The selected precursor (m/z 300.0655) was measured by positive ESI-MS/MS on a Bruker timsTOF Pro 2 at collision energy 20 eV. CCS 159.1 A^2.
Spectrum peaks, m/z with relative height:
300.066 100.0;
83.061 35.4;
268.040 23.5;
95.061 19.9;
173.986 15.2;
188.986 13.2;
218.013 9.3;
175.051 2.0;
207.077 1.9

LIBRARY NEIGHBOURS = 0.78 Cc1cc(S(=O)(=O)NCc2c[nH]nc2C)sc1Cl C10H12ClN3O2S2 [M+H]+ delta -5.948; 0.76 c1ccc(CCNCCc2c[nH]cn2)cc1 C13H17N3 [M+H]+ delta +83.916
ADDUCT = [M+H]+
CANDIDATE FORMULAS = C11H13N3O5S (+2.1 ppm), C13H15Cl2N3O (-3.3 ppm), C10H15ClFNO6 (+3.4 ppm), C13H11F2NO5 (-7.7 ppm), C17H8F3NO (+8.1 ppm); 52 CHNOPSFCl formulas within 10 ppm
FORMULA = C11H13N3O5S
SMILES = COC(=O)c1ccc(S(=O)(=O)NCc2c[nH]nc2C)o1
NAME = methyl 5-{[(3-methyl-1H-pyrazol-4-yl)methyl]sulfamoyl}furan-2-carboxylate
